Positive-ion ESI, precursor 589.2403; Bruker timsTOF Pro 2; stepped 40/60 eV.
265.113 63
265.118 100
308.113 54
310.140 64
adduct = [2M+Na]+
formula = C14H21NO3S
